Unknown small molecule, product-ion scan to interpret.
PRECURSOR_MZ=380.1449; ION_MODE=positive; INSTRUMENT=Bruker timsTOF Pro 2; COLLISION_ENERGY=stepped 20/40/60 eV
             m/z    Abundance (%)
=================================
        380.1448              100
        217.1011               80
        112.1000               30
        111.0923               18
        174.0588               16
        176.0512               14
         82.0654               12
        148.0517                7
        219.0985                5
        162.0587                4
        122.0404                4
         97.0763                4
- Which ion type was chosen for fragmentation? [M+H]+
- Monoisotopic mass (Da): 379.1366
- Precursor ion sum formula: C18H23FN3O3S+
- State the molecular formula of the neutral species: C18H22FN3O3S
- Total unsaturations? 9
- Functional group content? tertiary amine; sulfonamide; benzene ring; aryl fluoride
- Predicted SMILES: O=S(=O)(C1CC1)N1CCCN(Cc2cc(-c3ccc(F)cc3)no2)CC1
